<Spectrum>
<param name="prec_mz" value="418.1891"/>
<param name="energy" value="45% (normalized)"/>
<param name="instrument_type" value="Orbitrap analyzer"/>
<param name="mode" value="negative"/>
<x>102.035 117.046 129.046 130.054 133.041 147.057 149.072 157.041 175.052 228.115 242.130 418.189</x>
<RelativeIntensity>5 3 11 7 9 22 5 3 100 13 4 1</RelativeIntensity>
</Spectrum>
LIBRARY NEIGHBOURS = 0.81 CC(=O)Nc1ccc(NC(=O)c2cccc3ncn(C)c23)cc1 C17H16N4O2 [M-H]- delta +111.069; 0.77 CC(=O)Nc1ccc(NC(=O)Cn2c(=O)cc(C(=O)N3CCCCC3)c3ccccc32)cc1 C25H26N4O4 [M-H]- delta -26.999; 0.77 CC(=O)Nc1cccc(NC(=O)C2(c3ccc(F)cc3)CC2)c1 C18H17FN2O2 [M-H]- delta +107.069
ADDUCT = [M-H]-
CANDIDATE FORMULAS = C23H25N5O3 (+1.5 ppm), C12H28ClF2N9O3 (-1.9 ppm), C15H26F5N5O3 (+1.9 ppm), C18H25F4N5O2 (+4.6 ppm); 56 CHNOPSFCl formulas within 5 ppm
FORMULA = C23H25N5O3
NAME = N-(4-ACETAMIDOPHENYL)-2-[3-(PIPERIDINE-1-CARBONYL)-1H-INDAZOL-1-YL]ACETAMIDE
SMILES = CC(=O)Nc1ccc(NC(=O)Cn2nc(C(=O)N3CCCCC3)c3ccccc32)cc1
